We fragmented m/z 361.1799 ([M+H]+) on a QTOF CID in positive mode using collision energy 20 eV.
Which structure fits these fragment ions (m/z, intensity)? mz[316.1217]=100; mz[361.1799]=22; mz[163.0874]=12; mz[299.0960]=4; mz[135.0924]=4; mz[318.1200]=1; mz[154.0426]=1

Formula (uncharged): C19H25ClN4O
SMILES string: CN(C)C(CNC(=O)Cc1n[nH]c2c1CCCC2)c1ccccc1Cl
Library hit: N-[2-(2-chlorophenyl)-2-(dimethylamino)ethyl]-2-(4,5,6,7-tetrahydro-1H-indazol-3-yl)acetamide
